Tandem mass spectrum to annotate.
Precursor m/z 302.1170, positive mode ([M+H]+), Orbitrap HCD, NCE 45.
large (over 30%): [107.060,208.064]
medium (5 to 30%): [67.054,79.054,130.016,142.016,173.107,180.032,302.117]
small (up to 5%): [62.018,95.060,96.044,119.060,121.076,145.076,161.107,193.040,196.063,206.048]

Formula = C15H16ClN5
Smiles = C1CC2CN(c3ccccn3)CC2N1c1ncc(Cl)cn1
